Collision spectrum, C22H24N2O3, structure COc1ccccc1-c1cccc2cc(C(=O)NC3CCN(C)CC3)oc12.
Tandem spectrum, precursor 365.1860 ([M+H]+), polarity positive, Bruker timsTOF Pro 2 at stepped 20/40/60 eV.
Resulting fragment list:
70.0652;0.088 [C4H8N+] 96.0808;0.034 [C6H10N+] 98.0966;0.626 [C6H12N+] 152.0623;0.032 165.0702;0.034 [C13H9+]
167.0857;0.046 [C13H11+] 180.0576;0.027 [C13H8O+] 195.0809;0.061 [C14H11O+] 223.0747;0.020 [C15H11O2+] 251.0704;0.078 [C16H11O3+]
365.1864;1.000 [C22H25N2O3+]
